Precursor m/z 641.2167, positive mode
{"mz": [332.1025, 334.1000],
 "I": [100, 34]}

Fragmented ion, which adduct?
[2M+Na]+
Candidate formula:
C16H20ClNO3
Instrument:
Bruker timsTOF Pro 2
CE:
stepped 20/40/60 eV
CCS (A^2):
250.8
